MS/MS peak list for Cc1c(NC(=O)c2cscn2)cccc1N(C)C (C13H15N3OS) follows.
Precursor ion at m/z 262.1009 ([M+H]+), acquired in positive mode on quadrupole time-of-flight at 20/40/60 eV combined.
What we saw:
83.9914 6 C3H2NS+
106.0663 5 C7H8N+
111.9863 32 C4H2NOS+
135.0927 32 C8H11N2+
147.0571 9
149.1083 4 C9H13N2+
150.1160 4 C9H14N2+
162.0796 10 C9H10N2O+
177.1035 4 C10H13N2O+
214.0445 4 C11H8N3S+
219.0833 5
229.0679 17 C12H11N3S+
232.0918 5 C12H14N3S+
244.0912 5 C13H14N3S+
247.0785 32 C12H13N3OS+
262.1022 100 C13H16N3OS+
Ion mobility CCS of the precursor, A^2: 163.3
